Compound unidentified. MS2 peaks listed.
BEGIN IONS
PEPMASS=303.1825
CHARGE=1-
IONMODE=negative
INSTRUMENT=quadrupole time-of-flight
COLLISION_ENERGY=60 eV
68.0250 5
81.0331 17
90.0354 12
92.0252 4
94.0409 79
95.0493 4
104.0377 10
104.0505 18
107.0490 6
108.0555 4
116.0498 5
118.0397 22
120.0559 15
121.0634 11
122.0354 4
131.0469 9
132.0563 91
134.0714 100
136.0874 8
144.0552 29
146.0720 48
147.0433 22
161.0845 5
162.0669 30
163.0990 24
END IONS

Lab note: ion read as [M-H]-, so M = 303.1825 + 1.0073 = 304.1898 Da.
Of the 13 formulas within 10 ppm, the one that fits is C16H24N4O2 (-0.5 ppm, RDBE 7).
Can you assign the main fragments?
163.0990 C8H11N4-, loss of C8H12O2
162.0669 C8H8N3O-, loss of C8H15NO
146.0720 C8H8N3-, loss of C8H15NO2
144.0552 C8H6N3-, loss of C8H17NO2
134.0714 C7H8N3-, loss of C9H15NO2
132.0563 C7H6N3-, loss of C9H17NO2
94.0409 C4H4N3-, loss of C12H19NO2
Fragment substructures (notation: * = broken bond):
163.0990 *NCC1CC(c2nnc[nH]2)CC1*
146.0720 *CC1CC(c2nnc[nH]2)CC1*
134.0714 *C1CC(c2nnc[nH]2)CC1*
132.0563 *C1CC(c2nnc[nH]2)CC1*
It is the C16H24N4O2 compound drawn as CC(C(=O)NCC1CC(c2nnc[nH]2)CC1O)=C1CCCC1.
